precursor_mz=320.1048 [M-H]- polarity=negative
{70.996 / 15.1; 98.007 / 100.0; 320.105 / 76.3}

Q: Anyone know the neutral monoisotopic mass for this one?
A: 321.1123
Q: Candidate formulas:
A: C13H18F3N3OS (-0.6 ppm), C12H16N7O2P (+5.5 ppm), C9H18F3N3O6 (-8.4 ppm), C11H20FN5OS2 (+8.6 ppm), C13H13F2N7O (-9.0 ppm); 53 CHNOPSFCl formulas within 10 ppm
Q: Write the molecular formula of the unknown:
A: C13H18F3N3OS
Q: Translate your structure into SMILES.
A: Cc1ncsc1C(=O)NCC1CCN(CC(F)(F)F)CC1
Q: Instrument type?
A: Bruker timsTOF Pro 2
Q: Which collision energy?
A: 20 eV
Q: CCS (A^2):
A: 174.8
